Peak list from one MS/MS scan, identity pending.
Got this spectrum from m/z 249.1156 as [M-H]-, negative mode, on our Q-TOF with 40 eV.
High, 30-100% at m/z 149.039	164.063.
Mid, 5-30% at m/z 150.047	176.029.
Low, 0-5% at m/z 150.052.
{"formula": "C12H15FN4O", "smiles": "CCC(N)C(=O)Nc1nc2cc(F)ccc2n1C"}
